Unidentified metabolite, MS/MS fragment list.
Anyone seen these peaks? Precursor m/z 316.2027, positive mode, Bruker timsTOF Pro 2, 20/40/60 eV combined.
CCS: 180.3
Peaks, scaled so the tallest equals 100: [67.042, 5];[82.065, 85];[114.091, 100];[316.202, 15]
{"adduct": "[M+H]+", "formula": "C18H25N3O2", "groups": "amide; methoxy; tertiary amine; nitrile; benzene ring; pyrrolidine", "smiles": "CCCN(Cc1ccc(C#N)cc1)C(=O)C1CC(OC)CN1C"}
